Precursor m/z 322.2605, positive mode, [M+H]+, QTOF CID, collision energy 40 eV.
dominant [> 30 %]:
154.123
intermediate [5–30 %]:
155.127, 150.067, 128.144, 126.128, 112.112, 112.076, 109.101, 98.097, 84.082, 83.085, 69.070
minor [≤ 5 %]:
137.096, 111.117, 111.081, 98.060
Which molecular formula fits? C17H31N5O
Any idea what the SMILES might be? CC(C)C1CCN(C(=O)NCC(c2cnn(C)c2)N(C)C)CC1
Which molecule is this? N-[2-(dimethylamino)-2-(1-methyl-1H-pyrazol-4-yl)ethyl]-4-(propan-2-yl)piperidine-1-carboxamide
